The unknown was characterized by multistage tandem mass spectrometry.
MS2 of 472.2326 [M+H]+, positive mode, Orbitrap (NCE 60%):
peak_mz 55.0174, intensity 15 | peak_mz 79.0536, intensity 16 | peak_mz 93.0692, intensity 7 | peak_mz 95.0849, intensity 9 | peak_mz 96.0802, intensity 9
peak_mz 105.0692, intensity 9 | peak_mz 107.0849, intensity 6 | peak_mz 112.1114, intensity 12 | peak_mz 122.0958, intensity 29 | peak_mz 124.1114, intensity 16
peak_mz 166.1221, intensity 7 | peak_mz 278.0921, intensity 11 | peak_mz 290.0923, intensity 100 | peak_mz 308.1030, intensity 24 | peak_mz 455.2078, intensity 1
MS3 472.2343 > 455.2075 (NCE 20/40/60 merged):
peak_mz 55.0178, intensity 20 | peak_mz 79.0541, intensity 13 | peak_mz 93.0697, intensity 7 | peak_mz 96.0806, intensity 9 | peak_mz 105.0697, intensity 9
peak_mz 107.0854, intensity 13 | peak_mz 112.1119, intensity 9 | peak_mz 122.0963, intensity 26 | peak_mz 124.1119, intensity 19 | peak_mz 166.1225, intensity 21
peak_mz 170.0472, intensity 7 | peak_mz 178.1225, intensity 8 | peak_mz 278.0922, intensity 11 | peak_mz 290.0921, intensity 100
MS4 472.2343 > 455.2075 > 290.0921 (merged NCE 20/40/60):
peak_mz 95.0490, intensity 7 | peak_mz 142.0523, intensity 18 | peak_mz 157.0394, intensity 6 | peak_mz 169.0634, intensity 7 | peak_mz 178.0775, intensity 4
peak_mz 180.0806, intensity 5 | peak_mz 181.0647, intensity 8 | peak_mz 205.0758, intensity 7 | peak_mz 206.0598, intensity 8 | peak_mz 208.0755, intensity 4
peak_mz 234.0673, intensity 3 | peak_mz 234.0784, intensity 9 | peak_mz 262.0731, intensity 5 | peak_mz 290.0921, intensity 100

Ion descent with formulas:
C27H30N5O3+ -(H3N)-> C27H27N4O3+ -(C10H15NO)-> C17H12N3O2+
formula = C27H29N5O3
class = Benzenoids > Benzene and substituted derivatives > Diphenylethers
name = Zanubrutinib
smiles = C=CC(=O)N1CCC(C2CCNc3c(C(N)=O)c(-c4ccc(Oc5ccccc5)cc4)nn32)CC1
